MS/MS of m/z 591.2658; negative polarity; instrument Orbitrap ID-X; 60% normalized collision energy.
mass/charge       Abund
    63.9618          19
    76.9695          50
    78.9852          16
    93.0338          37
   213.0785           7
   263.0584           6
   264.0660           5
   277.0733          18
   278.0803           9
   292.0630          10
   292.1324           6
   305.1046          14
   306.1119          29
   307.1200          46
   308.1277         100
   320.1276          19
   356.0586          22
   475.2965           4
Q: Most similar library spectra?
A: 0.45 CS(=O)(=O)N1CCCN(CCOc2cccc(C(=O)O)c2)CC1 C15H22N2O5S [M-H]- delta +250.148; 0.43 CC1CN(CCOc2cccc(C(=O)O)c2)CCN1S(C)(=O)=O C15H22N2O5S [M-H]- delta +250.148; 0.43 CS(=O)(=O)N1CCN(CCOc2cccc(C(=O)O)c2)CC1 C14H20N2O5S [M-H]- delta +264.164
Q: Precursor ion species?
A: [M+Cl]-
Q: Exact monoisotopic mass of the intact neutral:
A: 556.2971
Q: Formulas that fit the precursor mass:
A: C29H46F2N2O2S2 (-0.9 ppm), C31H44N2O5S (-1.2 ppm), C23H42F6N2O6 (+3.0 ppm); 141 CHNOPSFCl formulas within 5 ppm
Q: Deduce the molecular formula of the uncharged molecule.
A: C31H44N2O5S
Q: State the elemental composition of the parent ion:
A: C31H44ClN2O5S-
Q: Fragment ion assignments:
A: 475.2965 C30H39N2O3-, 356.0586 C18H14NO5S-, 63.9618 O2S-
Q: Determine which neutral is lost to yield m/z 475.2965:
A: CH5ClO2S
Q: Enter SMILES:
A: CCCCc1oc2ccc(NS(C)(=O)=O)cc2c1C(=O)c1ccc(OCCCN(CCCC)CCCC)cc1
Q: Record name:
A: Dronedarone
